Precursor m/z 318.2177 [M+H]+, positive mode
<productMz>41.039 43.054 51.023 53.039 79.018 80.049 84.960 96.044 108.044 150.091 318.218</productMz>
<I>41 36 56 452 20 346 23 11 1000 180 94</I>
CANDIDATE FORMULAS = C18H27N3O2 (+0.3 ppm), C8H25F2N9O2 (+1.6 ppm), C11H27N9S (-1.9 ppm), C13H28ClN7 (+3.0 ppm), C15H28FN3O3 (-3.3 ppm); 7 CHNOPSFCl formulas within 5 ppm
FORMULA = C18H27N3O2
PRECURSOR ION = C18H28N3O2+
FRAGMENTS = 150.091 C9H12NO+, 108.044 C6H6NO+, 80.049 C5H6N+, 53.039 C4H5+, 51.023 C4H3+, 43.054 C3H7+, 41.039 C3H5+
SMILES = CCCOc1ccc(CN2CCC(NC(=O)C3CCC3)C2)cn1
NAME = N-{1-[(6-PROPOXYPYRIDIN-3-YL)METHYL]PYRROLIDIN-3-YL}CYCLOBUTANECARBOXAMIDE
INSTRUMENT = Orbitrap ID-X, MSn scans merged into one pseudo-MS2
COLLISION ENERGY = merged NCE 20/30/40/60
